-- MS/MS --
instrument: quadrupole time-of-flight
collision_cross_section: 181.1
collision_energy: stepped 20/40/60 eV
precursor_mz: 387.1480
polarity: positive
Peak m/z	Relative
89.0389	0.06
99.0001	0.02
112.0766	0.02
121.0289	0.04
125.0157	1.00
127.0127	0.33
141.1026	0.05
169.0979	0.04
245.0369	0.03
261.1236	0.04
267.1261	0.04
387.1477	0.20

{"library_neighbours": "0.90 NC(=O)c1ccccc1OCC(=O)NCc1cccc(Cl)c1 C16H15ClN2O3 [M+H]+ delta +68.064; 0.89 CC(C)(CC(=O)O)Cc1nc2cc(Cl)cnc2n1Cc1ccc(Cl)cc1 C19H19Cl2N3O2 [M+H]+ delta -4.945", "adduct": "[M+H]+", "formula": "C21H23ClN2O3", "fragments": "261.1236 C14H17N2O3+, 141.1026 C7H13N2O+, 125.0157 C7H6Cl+, 121.0289 C7H5O2+, 89.0389 C7H5+", "smiles": "CN1CCOC2CN(C(=O)c3ccccc3OCc3ccc(Cl)cc3)CC21"}
